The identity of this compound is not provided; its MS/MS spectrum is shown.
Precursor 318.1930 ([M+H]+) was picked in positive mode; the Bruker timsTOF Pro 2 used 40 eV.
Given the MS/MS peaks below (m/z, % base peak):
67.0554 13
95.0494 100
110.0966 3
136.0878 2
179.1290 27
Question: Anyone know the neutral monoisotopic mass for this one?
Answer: 317.1852
Question: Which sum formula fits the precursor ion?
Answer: C16H24N5O2+
Question: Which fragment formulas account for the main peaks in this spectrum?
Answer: 179.1290 C9H15N4+; 110.0966 C7H12N+; 95.0494 C6H7O+; 67.0554 C5H7+
Question: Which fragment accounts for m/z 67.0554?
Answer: C5H7+
Question: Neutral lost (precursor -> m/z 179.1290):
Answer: C7H9NO2
Question: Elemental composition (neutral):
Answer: C16H23N5O2
Question: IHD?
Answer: 8
Question: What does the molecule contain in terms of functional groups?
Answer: amide; tertiary amine; piperidine; furan
Question: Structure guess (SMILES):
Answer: CC(NC(=O)CN1CCCC(Cn2cncn2)C1)c1ccco1
